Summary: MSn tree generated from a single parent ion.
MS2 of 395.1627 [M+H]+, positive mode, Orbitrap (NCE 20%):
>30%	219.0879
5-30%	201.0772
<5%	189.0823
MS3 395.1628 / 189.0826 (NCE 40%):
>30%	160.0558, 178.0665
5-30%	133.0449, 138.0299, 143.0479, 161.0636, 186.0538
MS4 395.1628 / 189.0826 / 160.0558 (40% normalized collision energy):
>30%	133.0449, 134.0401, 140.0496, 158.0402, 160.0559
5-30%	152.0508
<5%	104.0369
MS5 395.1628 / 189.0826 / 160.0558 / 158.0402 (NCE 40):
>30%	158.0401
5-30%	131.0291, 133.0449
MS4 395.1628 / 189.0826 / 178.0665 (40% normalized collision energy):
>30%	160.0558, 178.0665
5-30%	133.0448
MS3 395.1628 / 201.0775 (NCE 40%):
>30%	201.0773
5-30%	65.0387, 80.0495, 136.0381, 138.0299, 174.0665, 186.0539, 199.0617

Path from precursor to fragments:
C20H20FN6O2+, minus C9H10N4O2 gives C11H10FN2+, minus CH3N gives C10H7FN+, minus H2 gives C10H5FN+
C20H20FN6O2+, minus C10H11FN2O gives C10H9N4O+
Formula: C20H19FN6O2
Smiles: O=C(NO)c1cnc(N2CC3C(C2)C3NCc2ccc3cc(F)ccc3n2)nc1
Name: Nanatinostat
